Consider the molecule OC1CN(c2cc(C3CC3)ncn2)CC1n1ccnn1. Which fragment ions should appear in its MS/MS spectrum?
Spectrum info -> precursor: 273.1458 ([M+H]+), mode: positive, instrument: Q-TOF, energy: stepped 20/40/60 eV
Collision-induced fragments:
productMz = np.array([143.0733, 144.0810, 145.0773, 148.0872, 161.1077, 171.0920, 186.1027, 188.1187, 204.1133, 245.1396, 273.1462])
intensity = np.array([2, 5, 2, 5, 6, 3, 4, 100, 13, 3, 18])
ann = ["", "", "C9H9N2+", "C8H10N3+", "", "C11H11N2+", "C11H12N3+", "C11H14N3+", "C11H14N3O+", "", "C13H17N6O+"]
CCS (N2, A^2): 165.2
